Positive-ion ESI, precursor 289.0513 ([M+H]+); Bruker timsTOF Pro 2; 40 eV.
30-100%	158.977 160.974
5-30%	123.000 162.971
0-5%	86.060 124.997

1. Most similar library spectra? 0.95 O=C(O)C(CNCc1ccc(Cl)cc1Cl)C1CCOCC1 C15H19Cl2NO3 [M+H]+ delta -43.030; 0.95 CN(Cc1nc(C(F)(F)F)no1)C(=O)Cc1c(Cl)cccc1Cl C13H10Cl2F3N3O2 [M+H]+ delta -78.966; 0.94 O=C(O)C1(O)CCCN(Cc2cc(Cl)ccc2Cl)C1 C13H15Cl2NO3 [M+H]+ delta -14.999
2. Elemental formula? C12H14Cl2N2O2
3. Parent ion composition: C12H15Cl2N2O2+
4. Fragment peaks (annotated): 158.977 C7H5Cl2+, 123.000 C7H4Cl+
5. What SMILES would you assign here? NC(=O)C1CN(Cc2c(Cl)cccc2Cl)CCO1
